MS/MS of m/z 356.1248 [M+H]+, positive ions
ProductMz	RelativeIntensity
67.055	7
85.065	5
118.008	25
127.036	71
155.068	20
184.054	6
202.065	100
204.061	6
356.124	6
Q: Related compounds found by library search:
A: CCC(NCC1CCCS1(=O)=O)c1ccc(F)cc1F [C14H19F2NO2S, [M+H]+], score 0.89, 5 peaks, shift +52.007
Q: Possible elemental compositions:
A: C15H24ClF2NO2S (-2.6 ppm), C16H19F2N3O2S (+2.6 ppm), C12H26N3O3PS2 (+6.2 ppm); 81 CHNOPSFCl formulas within 10 ppm
Q: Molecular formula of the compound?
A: C16H19F2N3O2S
Q: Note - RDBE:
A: 8
Q: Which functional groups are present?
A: thioether; benzene ring; aryl fluoride
Q: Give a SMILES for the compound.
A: CCC(Sc1n[nH]c(=O)n1CC1CCCO1)c1ccc(F)cc1F
Q: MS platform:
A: Bruker timsTOF Pro 2
Q: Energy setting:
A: 20/40/60 eV combined
Q: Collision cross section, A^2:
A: 175.8
